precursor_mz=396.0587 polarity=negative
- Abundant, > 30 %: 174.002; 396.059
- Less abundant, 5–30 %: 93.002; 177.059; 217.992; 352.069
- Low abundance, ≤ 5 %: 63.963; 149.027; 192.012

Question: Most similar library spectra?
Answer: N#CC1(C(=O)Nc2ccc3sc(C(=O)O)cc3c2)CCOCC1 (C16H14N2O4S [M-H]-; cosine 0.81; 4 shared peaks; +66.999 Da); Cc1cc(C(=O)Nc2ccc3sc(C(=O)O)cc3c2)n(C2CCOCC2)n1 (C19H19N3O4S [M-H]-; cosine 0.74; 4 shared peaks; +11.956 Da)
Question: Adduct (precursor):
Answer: [M-H]-
Question: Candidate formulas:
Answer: C13H7F4N9O2 (+0.2 ppm), C17H19NO6S2 (+1.5 ppm), C12H20ClF4N3OS2 (-3.2 ppm), C15H16N3O8P (-3.8 ppm), C22H14ClF2NO2 (-5.4 ppm); 197 CHNOPSFCl formulas within 10 ppm
Question: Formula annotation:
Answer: C17H19NO6S2
Question: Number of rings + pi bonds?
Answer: 9
Question: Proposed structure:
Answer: C1COCCC1S(=O)(=O)C(C)C(=O)Nc1ccc2sc(C(=O)O)cc2c1
Question: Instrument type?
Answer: Bruker timsTOF Pro 2
Question: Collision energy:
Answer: 20/40/60 eV combined
Question: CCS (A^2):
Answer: 191.9
